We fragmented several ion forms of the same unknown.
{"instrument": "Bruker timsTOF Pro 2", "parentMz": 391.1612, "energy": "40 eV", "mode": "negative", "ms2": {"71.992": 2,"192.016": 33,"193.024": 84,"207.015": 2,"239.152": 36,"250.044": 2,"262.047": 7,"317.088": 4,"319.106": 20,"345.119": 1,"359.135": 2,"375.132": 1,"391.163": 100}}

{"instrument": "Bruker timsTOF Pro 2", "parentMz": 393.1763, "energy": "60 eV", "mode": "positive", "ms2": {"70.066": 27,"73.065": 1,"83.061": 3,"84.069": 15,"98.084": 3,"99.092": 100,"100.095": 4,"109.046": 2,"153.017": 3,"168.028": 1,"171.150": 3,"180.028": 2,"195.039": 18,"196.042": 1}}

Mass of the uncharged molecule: 392.1685 from 391.1612 as [M-H]-; 392.1690 from 393.1763 as [M+H]+.
- Which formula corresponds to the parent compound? C19H25FN4O2S
- Which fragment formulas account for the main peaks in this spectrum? from the [M-H]- precursor, 319.106 C15H16FN4OS-; 317.088 C15H14FN4OS-; 262.047 C12H9FN3OS-; 193.024 C9H6FN2S-; 192.016 C9H5FN2S-
- Any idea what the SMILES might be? CC(C)(CO)N1CCN(CC(=O)Nc2nc(-c3ccc(F)cc3)cs2)CC1
